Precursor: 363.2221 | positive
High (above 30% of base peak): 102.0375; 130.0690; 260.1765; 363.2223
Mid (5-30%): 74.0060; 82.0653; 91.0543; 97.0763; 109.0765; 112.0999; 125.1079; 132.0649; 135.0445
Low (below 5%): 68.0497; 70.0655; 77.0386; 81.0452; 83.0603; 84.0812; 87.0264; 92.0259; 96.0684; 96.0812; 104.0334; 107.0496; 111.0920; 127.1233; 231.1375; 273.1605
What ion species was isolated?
[M+H]+
Proposed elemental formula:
C19H30N4OS
Calculate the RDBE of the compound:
7
Compound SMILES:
O=C(CN1CCN(CCN2CCSCC2)CC1)NCc1ccccc1
Instrument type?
Bruker timsTOF Pro 2
Collision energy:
20/40/60 eV combined
Collision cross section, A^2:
189.1
